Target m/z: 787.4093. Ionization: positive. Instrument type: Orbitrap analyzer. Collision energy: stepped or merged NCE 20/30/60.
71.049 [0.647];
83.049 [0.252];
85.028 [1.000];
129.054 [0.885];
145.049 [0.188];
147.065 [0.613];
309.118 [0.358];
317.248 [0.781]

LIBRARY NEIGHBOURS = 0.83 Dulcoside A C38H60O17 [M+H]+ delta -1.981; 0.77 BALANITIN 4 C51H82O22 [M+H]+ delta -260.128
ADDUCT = [M+H]+
NEUTRAL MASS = 786.4038
FORMULA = C39H62O16
FRAGMENTS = 317.248 C21H33O2+, 129.054 C6H9O3+, 85.028 C4H5O2+
CLASS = Lipids and lipid-like molecules > Steroids and steroid derivatives > Steroidal glycosides
GROUPS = ketone, alcohol, glycoside, steroid-type tetracycle
SMILES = CC(=O)C1=CCC2C3CCC4CC(OC5OC(CO)C(OC6OC(C)C(O)C(O)C6O)C(O)C5OC5OC(CO)C(O)C(O)C5O)CCC4(C)C3CCC12C
